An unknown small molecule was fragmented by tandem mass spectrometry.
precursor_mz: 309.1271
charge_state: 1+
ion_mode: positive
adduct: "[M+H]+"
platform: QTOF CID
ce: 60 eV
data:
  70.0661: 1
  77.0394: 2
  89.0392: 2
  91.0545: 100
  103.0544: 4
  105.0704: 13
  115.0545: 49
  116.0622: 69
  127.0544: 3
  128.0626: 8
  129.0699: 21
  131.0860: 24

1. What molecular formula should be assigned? C15H20N2O3S
2. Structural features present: amide, sulfonamide, benzene ring, pyrrolidine
3. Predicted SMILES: Cc1cccc(C2(C(=O)N3CCC(S(N)(=O)=O)C3)CC2)c1
